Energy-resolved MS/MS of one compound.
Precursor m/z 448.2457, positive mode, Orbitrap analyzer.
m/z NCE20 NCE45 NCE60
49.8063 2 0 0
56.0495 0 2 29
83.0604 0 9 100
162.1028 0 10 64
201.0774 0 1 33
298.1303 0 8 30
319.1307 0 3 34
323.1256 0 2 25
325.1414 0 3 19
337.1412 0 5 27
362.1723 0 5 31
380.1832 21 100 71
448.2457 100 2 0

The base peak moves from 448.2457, C24H30N7O2+, at the lowest energy to 83.0604, C4H7N2+, at the highest.
Question: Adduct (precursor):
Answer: [M+H]+
Question: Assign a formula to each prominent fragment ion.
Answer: 380.1832 C19H22N7O2+; 362.1723 C19H20N7O+; 337.1412 C17H17N6O2+; 323.1256 C16H15N6O2+; 319.1307 C17H15N6O+; 201.0774 C10H9N4O+; 162.1028 C9H12N3+; 83.0604 C4H7N2+
Question: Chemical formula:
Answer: C24H29N7O2
Question: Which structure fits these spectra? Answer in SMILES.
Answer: CC(=O)c1c(C)c2cnc(Nc3ccc(N4CCNCC4)cn3)nc2n(C2CCCC2)c1=O
Question: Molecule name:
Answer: Palbociclib
